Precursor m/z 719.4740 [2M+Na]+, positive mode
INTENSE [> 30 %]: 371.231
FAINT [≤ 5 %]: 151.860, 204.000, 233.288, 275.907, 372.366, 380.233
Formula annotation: C20H32N2O3. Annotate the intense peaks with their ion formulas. 371.231 C20H32N2NaO3+. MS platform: Bruker timsTOF Pro 2. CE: 20 eV. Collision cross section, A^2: 285.1.
